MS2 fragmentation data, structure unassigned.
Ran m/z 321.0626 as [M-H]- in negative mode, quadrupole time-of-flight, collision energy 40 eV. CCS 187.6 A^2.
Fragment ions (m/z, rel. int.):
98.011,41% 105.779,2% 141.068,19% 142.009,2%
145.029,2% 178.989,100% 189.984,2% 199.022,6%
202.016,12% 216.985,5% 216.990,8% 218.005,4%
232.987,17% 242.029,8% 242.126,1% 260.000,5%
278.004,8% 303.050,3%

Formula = C13H14ClF3N2O2
Smiles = CC(C)C(NC(=O)c1ccc(Cl)c(C(F)(F)F)c1)C(N)=O
